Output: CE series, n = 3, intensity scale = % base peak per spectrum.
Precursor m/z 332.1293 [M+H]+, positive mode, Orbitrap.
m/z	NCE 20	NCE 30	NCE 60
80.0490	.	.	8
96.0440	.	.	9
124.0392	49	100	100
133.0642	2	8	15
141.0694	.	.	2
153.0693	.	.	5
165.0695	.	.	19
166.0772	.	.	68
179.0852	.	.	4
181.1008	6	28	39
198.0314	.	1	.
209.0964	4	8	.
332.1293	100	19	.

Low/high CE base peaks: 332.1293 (C21H18NO3+) / 124.0392 (C6H6NO2+).
Annotate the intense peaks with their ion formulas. 181.1008 C14H13+, 166.0772 C13H10+, 165.0695 C13H9+, 133.0642 C9H9O+, 124.0392 C6H6NO2+
Which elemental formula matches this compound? C21H17NO3
Q: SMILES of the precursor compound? Cc1ccc(C(=O)C(OC(=O)c2ccncc2)c2ccccc2)cc1
Name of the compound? 2-(4-methylphenyl)-2-oxo-1-phenylethyl isonicotinate
